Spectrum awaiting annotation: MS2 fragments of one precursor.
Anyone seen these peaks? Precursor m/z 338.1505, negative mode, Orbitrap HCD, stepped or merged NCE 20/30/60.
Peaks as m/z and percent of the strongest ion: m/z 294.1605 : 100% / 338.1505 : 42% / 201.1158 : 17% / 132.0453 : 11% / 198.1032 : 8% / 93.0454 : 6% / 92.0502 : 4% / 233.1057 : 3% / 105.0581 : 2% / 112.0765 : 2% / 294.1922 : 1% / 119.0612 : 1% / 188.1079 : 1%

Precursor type [M-H]-; M(neutral) = 338.1505 + 1.0073 = 339.1578 Da.
5 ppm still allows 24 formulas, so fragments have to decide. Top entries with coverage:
C9H19F2N9O3 -0.3 ppm, 92%
C19H21N3O3 -1.5 ppm, 99%
C13H22N7O2P +1.5 ppm, 98%
Top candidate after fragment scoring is C19H21N3O3 at -1.5 ppm with RDBE 11.
What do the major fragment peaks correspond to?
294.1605 C18H20N3O-, loss of carbon dioxide (CO2)
201.1158 C13H15NO-, loss of C6H5N2O2
198.1032 C12H12N3-, loss of C7H8O3
132.0453 C8H6NO-, loss of C11H14N2O2
93.0454 C5H5N2-, loss of C14H15NO3
Rough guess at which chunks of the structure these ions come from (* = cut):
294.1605 *c1cccc(NCc2cccc(NC(=O)C3CCCC3)c2)n1
201.1158 *Cc1cccc(NC(=O)C2CCCC2)c1
198.1032 *Nc1cccc(CNc2cccc(*)n2)c1
132.0453 *Cc1cccc(NC(*)=O)c1
Pretty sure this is O=C(O)c1cccc(NCc2cccc(NC(=O)C3CCCC3)c2)n1 - formula checks out as C19H21N3O3.
